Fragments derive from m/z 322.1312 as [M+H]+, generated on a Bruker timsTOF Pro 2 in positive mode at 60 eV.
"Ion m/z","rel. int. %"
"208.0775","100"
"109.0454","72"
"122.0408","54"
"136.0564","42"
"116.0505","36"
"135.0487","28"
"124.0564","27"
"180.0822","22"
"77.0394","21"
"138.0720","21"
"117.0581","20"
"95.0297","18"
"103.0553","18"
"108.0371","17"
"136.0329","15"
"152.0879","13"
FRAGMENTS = 208.0775 C11H11FNO2+, 122.0408 C7H5FN+, 109.0454 C7H6F+
DIAGNOSTIC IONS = 109.0454 = fluorobenzyl
FORMULA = C14H16FN5O3
SMILES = O=C(NCc1n[nH]c(=O)[nH]1)c1ccc(N2CCOCC2)c(F)c1
